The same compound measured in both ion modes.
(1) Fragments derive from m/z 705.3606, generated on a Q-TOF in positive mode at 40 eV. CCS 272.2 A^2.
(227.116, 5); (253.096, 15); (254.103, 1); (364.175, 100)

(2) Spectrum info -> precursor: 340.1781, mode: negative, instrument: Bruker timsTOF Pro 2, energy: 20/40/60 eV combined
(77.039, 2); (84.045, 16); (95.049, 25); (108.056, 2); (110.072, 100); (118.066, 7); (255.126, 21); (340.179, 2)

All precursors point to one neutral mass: 341.1857 from 705.3606 as [2M+Na]+, 341.1854 from 340.1781 as [M-H]-.
Which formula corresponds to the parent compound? C18H23N5O2. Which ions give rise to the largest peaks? from the [2M+Na]+ precursor, 364.175 C18H23N5NaO2+; 253.096 C13H14N2NaO2+; 227.116 C12H16N2NaO+. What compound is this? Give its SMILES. Cc1cc(NC(=O)NC(CN2CCCC2=O)c2ccccc2)n(C)n1.
